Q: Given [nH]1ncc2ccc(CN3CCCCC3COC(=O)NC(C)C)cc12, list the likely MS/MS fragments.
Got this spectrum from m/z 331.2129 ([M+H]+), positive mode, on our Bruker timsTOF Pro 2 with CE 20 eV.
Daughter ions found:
98.097,8% <C6H12N+>|131.061,18% <C8H7N2+>|201.160,53% <C10H21N2O2+>|228.150,100% <C14H18N3+>|246.160,2% <C14H20N3O+>|331.214,100% <C18H27N4O2+>
